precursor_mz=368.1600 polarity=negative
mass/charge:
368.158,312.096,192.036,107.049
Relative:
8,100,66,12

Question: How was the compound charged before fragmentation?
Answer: [M-H]-
Question: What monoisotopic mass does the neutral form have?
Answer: 369.1664
Question: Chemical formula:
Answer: C18H22F3N3O2
Question: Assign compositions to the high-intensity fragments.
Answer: 312.096 C14H13F3N3O2-, 107.049 C7H7O-
Question: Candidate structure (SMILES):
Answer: Cc1ccc(CNC(=O)c2cnn(CC(F)(F)F)c2)c(OC(C)(C)C)c1
Question: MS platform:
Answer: Bruker timsTOF Pro 2
Question: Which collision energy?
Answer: 20 eV
Question: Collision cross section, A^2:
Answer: 191.8
